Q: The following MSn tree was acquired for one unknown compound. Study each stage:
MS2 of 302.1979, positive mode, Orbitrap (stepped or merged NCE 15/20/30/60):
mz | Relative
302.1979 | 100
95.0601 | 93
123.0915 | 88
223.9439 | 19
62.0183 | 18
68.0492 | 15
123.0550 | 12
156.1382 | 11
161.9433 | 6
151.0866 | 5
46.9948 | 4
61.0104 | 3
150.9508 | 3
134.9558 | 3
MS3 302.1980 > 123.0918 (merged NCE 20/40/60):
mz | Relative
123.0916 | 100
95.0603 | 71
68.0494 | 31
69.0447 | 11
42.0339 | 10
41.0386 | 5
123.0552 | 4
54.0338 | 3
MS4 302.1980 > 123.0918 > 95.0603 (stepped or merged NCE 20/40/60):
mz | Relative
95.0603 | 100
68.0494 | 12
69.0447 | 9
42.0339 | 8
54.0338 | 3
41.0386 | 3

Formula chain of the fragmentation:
C16H24N5O+ -(C9H13N3O)-> C7H11N2+ -(C2H4)-> C5H7N2+
Precursor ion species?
[M+H]+
Formula:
C16H23N5O
Canonical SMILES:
CCOc1ncnc2c1CN(CCc1cnn(CC)c1)CC2
